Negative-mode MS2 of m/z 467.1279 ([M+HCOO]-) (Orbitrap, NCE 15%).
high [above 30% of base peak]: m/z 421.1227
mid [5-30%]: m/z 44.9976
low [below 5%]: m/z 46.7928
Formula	C23H22N2O4S
Smiles	COc1ccc(CC(=O)Nc2ccc3c(c2)N(C(=O)c2cccs2)CC3)cc1OC
